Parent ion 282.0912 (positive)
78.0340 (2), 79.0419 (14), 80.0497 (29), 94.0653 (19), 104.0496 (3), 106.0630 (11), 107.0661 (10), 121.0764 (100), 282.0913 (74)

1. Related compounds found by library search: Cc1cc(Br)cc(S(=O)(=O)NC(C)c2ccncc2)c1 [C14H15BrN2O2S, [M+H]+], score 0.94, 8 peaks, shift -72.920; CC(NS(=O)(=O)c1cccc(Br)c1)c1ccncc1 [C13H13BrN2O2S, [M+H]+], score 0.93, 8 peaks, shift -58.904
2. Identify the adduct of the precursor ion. [M+H]+
3. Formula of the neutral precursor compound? C12H15N3O3S
4. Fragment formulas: 121.0764 C7H9N2+, 94.0653 C6H8N+, 80.0497 C5H6N+
5. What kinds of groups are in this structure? sulfonamide, pyridine
6. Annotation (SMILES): c1cnccc1C(C)NS(=O)(=O)c1c(C)noc1C
7. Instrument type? Bruker timsTOF Pro 2
8. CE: stepped 20/40/60 eV
9. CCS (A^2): 166.0
